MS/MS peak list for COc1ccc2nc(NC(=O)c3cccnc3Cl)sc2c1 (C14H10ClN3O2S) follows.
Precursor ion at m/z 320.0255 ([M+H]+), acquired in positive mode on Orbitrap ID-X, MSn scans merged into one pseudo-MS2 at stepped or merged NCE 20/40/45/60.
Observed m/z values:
50.0151;6|61.9791;6|75.0103;5|76.0181;76|84.9839;11|
94.0286;10|111.9947;41|112.0391;35|130.0053;21|139.9895;100|
302.0151;6|320.0254;74
